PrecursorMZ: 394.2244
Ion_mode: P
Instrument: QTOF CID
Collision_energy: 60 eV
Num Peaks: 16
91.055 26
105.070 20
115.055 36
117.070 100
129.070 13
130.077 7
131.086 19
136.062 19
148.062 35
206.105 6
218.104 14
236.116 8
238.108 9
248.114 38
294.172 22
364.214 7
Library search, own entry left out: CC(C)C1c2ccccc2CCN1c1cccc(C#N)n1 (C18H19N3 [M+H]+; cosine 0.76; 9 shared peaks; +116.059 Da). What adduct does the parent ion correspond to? [M+H]+. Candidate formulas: C22H27N5O2 (+1.6 ppm), C19H31ClF3N3 (+3.2 ppm), C16H31F4NO5 (+8.4 ppm), C22H32FNO2S (+8.5 ppm); 45 CHNOPSFCl formulas within 10 ppm. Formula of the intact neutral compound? C22H27N5O2. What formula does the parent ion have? C22H28N5O2+. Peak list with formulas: 248.114 C11H14N5O2+, 148.062 C6H6N5+, 117.070 C9H9+, 115.055 C9H7+, 91.055 C7H7+. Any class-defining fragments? 136.062 = protonated adenine, 91.055 = benzyl/tropylium. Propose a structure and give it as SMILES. CC1(C)CN(c2ncnc3c2ncn3CC2(CO)COC2)CCc2ccccc21. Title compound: (3-{[6-(1,1-dimethyl-2,3,4,5-tetrahydro-1H-3-benzazepin-3-yl)-9H-purin-9-yl]methyl}oxetan-3-yl)methanol.
